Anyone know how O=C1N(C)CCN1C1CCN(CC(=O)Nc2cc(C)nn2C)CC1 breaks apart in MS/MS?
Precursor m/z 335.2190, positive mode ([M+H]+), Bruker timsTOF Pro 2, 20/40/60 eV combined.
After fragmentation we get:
+++ above 30% of base peak | 96.0810 [C6H10N+],153.1030 [C8H13N2O+],196.1449 [C10H18N3O+],335.2191 [C16H27N6O2+]
++ 5-30% | 98.0969 [C6H12N+],99.0557 [C4H7N2O+],124.0875 [C6H10N3+],139.0871 [C7H11N2O+],235.1557 [C12H19N4O+]
+ below 5% | 80.0496 [C5H6N+],94.0655 [C6H8N+],167.1186 [C9H15N2O+]
